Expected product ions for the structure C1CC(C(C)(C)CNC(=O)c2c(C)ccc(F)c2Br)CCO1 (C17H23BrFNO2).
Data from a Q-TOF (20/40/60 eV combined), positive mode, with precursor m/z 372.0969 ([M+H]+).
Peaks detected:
[107.0302: 3 = C7H4F+, 108.0380: 11 = C7H5F+, 186.9563: 28 = C7H5BrF+, 214.9511: 100 = C8H5BrFO+, 372.0980: 20 = C17H24BrFNO2+]
CCS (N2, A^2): 173.6
